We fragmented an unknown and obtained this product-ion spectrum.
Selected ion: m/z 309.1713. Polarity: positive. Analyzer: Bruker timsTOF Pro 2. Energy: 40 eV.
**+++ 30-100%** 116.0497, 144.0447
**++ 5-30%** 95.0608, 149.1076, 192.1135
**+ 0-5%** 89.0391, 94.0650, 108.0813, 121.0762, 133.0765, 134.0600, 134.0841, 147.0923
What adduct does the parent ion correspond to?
[M+NH4]+
Exact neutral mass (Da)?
291.1383
Formula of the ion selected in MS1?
C15H22FN4O2+
Fragmentation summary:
144.0447 C9H6NO+; 116.0497 C8H6N+; 95.0608 C5H7N2+
What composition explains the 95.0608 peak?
C5H7N2+
Identify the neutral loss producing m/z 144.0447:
C6H16FN3O
Identify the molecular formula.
C15H18FN3O2
Sum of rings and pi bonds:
8
Substructures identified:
amide, tertiary amine, benzene ring, aryl fluoride
Enter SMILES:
CC(C)N(CC(N)=O)Cc1ccc(-c2ncco2)cc1F
